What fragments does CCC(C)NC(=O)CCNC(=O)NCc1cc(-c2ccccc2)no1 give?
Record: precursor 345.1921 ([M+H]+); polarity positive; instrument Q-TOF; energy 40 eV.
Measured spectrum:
m/z	intensità [%]	assegnazione
74.097	36	C4H12N+
115.051	67	C4H7N2O2+
128.108	42	C7H14NO+
145.134	31	C7H17N2O+
158.061	61	C10H8NO+
171.114	43	C8H15N2O2+
175.087	60	C10H11N2O+
201.067	100	C11H9N2O2+
Ion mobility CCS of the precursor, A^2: 192.6
